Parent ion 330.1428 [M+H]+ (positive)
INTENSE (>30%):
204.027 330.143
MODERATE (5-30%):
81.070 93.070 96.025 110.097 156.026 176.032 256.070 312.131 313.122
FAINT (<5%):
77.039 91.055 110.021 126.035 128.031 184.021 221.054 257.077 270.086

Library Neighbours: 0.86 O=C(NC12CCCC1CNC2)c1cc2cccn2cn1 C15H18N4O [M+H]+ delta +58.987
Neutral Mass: 329.1351
Candidate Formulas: C15H18F3N3O2 (+1.3 ppm), C10H21F2N5O3S (+6.7 ppm), C10H25ClN5O3P (-8.6 ppm); 48 CHNOPSFCl formulas within 10 ppm
Formula: C15H18F3N3O2
Fragments: 204.027 C8H5F3NO2+, 176.032 C7H5F3NO+, 110.097 C7H12N+
Smiles: NC12CCCC1CN(C(=O)c1cccn(CC(F)(F)F)c1=O)C2
Instrument: Bruker timsTOF Pro 2
Collision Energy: stepped 20/40/60 eV
Ccs: 169.3
